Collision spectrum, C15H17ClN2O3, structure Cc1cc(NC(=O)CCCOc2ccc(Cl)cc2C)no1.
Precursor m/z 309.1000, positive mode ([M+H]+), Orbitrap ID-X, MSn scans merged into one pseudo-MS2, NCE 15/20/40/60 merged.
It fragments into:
"41.039","11" [C3H5+]
"43.018","7" [C2H3O+]
"43.029","11"
"44.049","28" [C2H6N+]
"69.033","35" [C4H5O+]
"69.992","17"
"72.044","12" [C3H6NO+]
"91.054","16" [C7H7+]
"99.055","100" [C4H7N2O+]
"115.054","9" [C9H7+]
"125.034","18" [C5H5N2O2+]
"129.070","11" [C10H9+]
"130.078","13" [C10H10+]
"155.026","31" [C8H8ClO+]
"158.073","7"
"165.047","11" [C10H10Cl+]
"167.082","98" [C8H11N2O2+]
"193.042","14" [C11H10ClO+]
"211.052","44" [C11H12ClO2+]
"309.099","12" [C15H18ClN2O3+]
